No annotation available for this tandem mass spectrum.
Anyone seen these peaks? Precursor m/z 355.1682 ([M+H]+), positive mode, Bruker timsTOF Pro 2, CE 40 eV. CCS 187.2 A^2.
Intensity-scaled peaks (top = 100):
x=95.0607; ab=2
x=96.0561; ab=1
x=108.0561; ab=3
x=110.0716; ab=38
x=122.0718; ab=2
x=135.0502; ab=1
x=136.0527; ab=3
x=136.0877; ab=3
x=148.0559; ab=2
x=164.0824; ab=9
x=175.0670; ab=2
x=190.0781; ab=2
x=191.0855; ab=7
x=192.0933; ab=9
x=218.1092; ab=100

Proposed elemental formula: C18H19FN6O
In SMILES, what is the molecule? c1c(N2CCC(Nc3cc(C)n(-c4cccc(F)c4)n3)C2=O)cnn1C
